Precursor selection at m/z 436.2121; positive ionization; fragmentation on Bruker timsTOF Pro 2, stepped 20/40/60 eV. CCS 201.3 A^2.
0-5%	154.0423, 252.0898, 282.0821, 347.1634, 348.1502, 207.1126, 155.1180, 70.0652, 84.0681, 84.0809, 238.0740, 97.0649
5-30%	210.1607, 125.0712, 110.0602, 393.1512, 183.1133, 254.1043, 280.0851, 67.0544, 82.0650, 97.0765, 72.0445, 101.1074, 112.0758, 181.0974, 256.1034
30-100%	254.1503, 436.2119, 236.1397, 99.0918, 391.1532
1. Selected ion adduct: [M+H]+
2. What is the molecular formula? C21H30ClN5O3
3. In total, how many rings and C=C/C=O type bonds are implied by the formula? 9
4. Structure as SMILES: CN(C)C(=O)N1CCC(C(=O)N2CCN(CC(=O)Nc3ccc(Cl)cc3)CC2)CC1
